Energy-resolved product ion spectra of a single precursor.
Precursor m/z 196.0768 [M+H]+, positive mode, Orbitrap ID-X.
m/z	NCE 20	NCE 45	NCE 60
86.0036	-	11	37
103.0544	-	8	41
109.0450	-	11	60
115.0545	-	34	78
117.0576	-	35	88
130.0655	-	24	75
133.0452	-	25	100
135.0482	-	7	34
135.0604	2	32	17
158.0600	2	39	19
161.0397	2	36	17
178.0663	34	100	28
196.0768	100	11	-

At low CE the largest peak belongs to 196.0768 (C10H11FNO2+); by high CE, 133.0452 (C9H6F+) is largest.
Question: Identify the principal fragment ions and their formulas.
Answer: 178.0663 C10H9FNO+; 161.0397 C10H6FO+; 158.0600 C10H8NO+; 135.0604 C9H8F+; 135.0482 C8H6FN+; 133.0452 C9H6F+; 130.0655 C9H8N+; 117.0576 C8H7N+
Question: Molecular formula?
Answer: C10H10FNO2
Question: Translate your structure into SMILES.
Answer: C1NCCc2c(F)ccc(C(=O)O)c21
